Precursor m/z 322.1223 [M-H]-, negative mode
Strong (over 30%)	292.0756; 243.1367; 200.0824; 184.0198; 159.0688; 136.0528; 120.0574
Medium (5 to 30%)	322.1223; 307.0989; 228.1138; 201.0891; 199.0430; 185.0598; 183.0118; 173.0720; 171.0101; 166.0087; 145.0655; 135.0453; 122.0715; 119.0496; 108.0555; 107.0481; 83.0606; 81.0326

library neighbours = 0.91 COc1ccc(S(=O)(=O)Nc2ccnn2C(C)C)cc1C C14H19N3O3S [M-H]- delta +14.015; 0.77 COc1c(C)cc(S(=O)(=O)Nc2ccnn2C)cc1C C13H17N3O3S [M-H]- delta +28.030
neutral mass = 323.1304
formula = C15H21N3O3S
smiles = c1cnn(C(C)C)c1NS(=O)(=O)c1ccc(OC)c(C)c1C
instrument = Bruker timsTOF Pro 2
collision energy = 40 eV
ccs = 186.7
